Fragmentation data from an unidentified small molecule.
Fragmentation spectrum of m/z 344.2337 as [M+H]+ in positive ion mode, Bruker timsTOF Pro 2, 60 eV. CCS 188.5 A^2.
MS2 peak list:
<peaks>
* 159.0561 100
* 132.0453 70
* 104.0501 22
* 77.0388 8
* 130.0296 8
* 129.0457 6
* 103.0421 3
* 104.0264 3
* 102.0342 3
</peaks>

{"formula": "C20H29N3O2", "smiles": "CC(C)CCC(NC(=O)Cn1ncc2ccccc2c1=O)C(C)(C)C"}
